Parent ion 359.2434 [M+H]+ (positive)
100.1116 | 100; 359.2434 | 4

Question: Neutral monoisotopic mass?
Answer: 358.2369
Question: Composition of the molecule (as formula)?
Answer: C20H30N4O2
Question: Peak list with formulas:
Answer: 100.1116 C6H14N+
Question: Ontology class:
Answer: Phenylpropanoids and polyketides > Cinnamic acids and derivatives
Question: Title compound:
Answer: Pracinostat
Question: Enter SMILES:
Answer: CCCCc1nc2cc(C=CC(=O)NO)ccc2n1CCN(CC)CC
Question: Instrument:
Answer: Orbitrap ID-X
Question: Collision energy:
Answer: 20% (normalized)
